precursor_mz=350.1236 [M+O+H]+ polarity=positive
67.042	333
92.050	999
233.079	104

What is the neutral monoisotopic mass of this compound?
333.1226
Possible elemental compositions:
C12H26Cl2FN3S (+1.7 ppm), C18H15N5O2 (-3.5 ppm), C21H19NOS (+8.0 ppm), C12H25F2NO3S2 (-9.0 ppm), C8H22ClFN7O2P (-9.3 ppm); 60 CHNOPSFCl formulas within 10 ppm
Give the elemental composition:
C18H15N5O2
Which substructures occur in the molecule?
benzene ring; pyridine; imidazole
Proposed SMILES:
Cc1cnccc1-c1nc(-c2cccc(-n3c(C)c[nH]c3=O)c2)no1
MS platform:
Bruker timsTOF Pro 2
CE:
60 eV
Collision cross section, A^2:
196.0
